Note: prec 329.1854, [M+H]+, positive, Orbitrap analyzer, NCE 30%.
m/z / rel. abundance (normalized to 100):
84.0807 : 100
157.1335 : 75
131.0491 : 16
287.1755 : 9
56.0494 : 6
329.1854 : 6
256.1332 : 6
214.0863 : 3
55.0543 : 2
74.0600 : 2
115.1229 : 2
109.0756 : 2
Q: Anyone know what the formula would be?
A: C19H24N2O3
Q: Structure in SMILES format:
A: CC(=O)N(C)C1CCN(C(=O)CCc2cc3ccccc3o2)CC1
